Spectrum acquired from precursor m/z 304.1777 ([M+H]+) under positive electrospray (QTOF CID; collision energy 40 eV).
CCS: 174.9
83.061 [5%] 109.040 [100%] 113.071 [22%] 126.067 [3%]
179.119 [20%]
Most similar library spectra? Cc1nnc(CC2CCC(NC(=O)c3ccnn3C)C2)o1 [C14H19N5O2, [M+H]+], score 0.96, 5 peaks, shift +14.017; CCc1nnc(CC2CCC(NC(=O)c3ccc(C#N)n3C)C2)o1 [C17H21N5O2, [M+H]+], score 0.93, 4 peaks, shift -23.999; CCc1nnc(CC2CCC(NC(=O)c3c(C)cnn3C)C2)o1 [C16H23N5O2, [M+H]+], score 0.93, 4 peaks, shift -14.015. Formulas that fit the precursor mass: C10H24F3N5S (-0.1 ppm), C13H26N3O3P (-2.5 ppm), C15H21N5O2 (+3.0 ppm), C10H22ClN9 (+5.8 ppm), C10H21F4N5O (+7.3 ppm); 15 CHNOPSFCl formulas within 10 ppm. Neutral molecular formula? C15H21N5O2. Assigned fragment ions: 179.119 C10H15N2O+; 113.071 C5H9N2O+; 109.040 C5H5N2O+; 83.061 C4H7N2+. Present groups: amide; pyrazole. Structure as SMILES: CCc1nnc(CC2CCC(NC(=O)c3ccnn3C)C2)o1.
